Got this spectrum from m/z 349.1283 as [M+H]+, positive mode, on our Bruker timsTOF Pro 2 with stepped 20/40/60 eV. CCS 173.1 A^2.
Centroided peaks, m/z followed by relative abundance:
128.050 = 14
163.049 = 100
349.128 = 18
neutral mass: 348.1198
fragments: 163.049 C6H6F3N2+
formula: C17H15F3N4O
rdbe: 11
groups: amide; benzene ring; pyridine; imidazole; trifluoromethyl
smiles: CN(Cc1nccn1CC(F)(F)F)C(=O)c1ccc2ccccc2n1
